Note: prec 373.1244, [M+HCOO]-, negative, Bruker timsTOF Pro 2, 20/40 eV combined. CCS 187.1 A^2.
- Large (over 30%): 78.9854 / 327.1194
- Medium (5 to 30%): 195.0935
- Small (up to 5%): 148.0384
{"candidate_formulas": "C23H17FO (-0.4 ppm), C15H21FN2O3S (+1.5 ppm), C10H24N4O4S2 (+7.0 ppm), C10H19F3N6OS (-9.5 ppm); 59 CHNOPSFCl formulas within 10 ppm", "formula": "C15H21FN2O3S", "neutral_losses": "CH2O2 (formic acid from the adduct) to 327.1194", "smiles": "CS(=O)(=O)C1CCN(C(=O)NCCCc2cccc(F)c2)C1"}
